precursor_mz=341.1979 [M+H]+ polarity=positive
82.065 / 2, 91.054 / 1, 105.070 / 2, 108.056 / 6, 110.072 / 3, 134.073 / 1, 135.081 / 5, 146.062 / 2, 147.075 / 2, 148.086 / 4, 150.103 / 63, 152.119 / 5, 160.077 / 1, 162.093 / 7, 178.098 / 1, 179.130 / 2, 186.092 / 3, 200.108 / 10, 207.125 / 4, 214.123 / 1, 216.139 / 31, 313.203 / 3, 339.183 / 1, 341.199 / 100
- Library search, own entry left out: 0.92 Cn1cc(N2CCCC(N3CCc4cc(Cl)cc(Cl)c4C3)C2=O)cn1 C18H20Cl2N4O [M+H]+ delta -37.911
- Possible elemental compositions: C16H33FO2S2 (+0.1 ppm), C19H24N4O2 (+2.1 ppm), C14H30FN2O4P (-6.2 ppm), C9H28N10S2 (-9.9 ppm); 39 CHNOPSFCl formulas within 10 ppm
- Neutral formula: C19H24N4O2
- Any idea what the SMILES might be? COc1cccc2c1CCN(C1CCCN(c3cnn(C)c3)C1=O)C2
- Instrument: Bruker timsTOF Pro 2
- Collision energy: 20/40/60 eV combined
- CCS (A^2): 186.3
